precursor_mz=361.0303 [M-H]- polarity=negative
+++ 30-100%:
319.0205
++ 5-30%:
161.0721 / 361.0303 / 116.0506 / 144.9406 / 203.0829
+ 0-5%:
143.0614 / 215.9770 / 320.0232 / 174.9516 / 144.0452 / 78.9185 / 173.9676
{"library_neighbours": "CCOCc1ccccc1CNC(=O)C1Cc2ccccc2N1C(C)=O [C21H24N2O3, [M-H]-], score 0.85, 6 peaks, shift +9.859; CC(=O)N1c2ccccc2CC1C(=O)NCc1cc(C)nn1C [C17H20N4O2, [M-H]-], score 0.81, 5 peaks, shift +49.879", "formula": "C15H15BrN4O2", "diagnostic_ions": "78.9185 = bromide", "smiles": "CC(=O)N1c2ccccc2CC1C(=O)NCc1[nH]ncc1Br", "name": "(2S)-1-acetyl-N-[(4-bromo-1H-pyrazol-5-yl)methyl]-2,3-dihydro-1H-indole-2-carboxamide", "instrument": "Bruker timsTOF Pro 2", "collision_energy": "stepped 20/40/60 eV", "ccs": "184.2"}
